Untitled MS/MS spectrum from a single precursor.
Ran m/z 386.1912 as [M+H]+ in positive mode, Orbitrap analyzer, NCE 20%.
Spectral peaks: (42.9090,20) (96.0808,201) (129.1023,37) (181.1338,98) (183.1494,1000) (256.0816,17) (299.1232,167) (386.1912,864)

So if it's [M+H]+, the molecule itself is 386.1912 - 1.0073 = 385.1839 Da.
formula_candidates=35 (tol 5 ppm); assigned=C16H22F3N7O; error=+0.3 ppm; rdbe=8
Proposed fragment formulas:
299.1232 C12H14F3N6+, loss of C4H9NO
183.1494 C10H19N2O+, loss of C6H4F3N5
181.1338 C10H17N2O+, loss of C6H6F3N5
129.1023 C6H13N2O+, loss of C10H10F3N5
96.0808 C6H10N+, loss of C10H13F3N6O
Annotation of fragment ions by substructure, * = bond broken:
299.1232 *CN1CCC(Nc2cc(C(F)(F)F)nc3ncnn23)CC1
183.1494 *C1CCN(CC(=O)NCCC)CC1
181.1338 *C1CCN(CC(=O)NCCC)CC1
96.0808 *CN1CCC(*)CC1
Formula C16H22F3N7O - structure CCCNC(=O)CN1CCC(Nc2cc(C(F)(F)F)nc3ncnn23)CC1.
